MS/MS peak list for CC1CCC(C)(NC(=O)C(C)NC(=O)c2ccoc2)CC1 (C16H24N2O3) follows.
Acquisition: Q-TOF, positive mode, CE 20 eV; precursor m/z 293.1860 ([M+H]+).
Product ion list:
- 95.0138 12 C5H3O2+
- 111.1177 11 C8H15+
- 128.1443 7 C8H18N+
- 138.0556 67 C7H8NO2+
- 166.0505 100 C8H8NO3+
- 183.0774 7 C8H11N2O3+
